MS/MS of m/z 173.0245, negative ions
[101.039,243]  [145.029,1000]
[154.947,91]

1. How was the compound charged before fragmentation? [M-H]-
2. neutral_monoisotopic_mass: 174.0317
3. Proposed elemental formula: C10H6O3
4. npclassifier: Polyketides > Naphthalenes
5. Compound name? Lawsone
6. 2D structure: c12ccccc1C(O)=CC(=O)C2=O
7. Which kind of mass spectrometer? Orbitrap ID-X
8. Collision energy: 60% (normalized)
